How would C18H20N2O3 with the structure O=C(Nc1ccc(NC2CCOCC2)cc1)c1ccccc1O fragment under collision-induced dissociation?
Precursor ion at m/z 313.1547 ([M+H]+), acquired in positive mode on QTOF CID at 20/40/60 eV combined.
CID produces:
{65.039, 3} C5H5+ | {67.054, 6} C5H7+ | {85.065, 6} C5H9O+ | {92.050, 11} C6H6N+ | {93.033, 6} C6H5O+ | {107.061, 7} C6H7N2+ | {108.068, 30} C6H8N2+ | {109.076, 35} C6H9N2+ | {121.029, 49} C7H5O2+ | {121.076, 10} C7H9N2+ | {165.102, 2} C9H13N2O+ | {193.134, 11} C11H17N2O+ | {228.090, 4} C13H12N2O2+ | {229.098, 100} C13H13N2O2+ | {241.098, 6} C14H13N2O2+ | {313.155, 51} C18H21N2O3+
Ion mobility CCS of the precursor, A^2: 183.3
